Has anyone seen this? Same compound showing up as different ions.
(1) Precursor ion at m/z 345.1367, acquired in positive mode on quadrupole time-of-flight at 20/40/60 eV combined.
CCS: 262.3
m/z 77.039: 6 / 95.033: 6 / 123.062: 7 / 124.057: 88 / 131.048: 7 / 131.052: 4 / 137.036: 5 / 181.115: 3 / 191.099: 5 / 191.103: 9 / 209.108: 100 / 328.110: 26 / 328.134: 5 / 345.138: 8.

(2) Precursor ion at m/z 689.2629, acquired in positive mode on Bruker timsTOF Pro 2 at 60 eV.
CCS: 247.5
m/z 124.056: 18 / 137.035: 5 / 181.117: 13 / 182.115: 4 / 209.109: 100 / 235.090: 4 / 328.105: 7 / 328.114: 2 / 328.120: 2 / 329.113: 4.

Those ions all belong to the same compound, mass 344.1294 from 345.1367 as [M+H]+, 344.1278 from 689.2629 as [2M+H]+.
1. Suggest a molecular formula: C17H17FN4O3
2. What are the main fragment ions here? from the [M+H]+ precursor, 328.110 C17H15FN3O3+; 209.108 C11H14FN2O+; 131.048 C9H7O+; 124.057 C7H7FN+; 123.062 C8H8F+
3. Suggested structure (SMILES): CN(C(=O)c1cc(C(N)=O)c[nH]1)C1CCN(c2ccccc2F)C1=O
